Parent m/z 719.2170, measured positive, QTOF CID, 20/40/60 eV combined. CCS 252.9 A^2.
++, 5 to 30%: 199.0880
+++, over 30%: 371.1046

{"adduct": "[2M+Na]+", "formula": "C17H20N2O4S", "smiles": "O=C(CC1(C(=O)O)CCSC1)Nc1cccc(N2CCCC2=O)c1"}
